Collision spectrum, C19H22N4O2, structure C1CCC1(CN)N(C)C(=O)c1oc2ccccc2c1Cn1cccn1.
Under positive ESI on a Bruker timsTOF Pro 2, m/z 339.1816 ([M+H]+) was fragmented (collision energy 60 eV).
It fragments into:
84.0814 [30] 91.0548 [16] 98.0970 [17] 103.0547 [42] 115.0546 [20] 131.0498 [37] 159.0449 [100] 225.1029 [19]
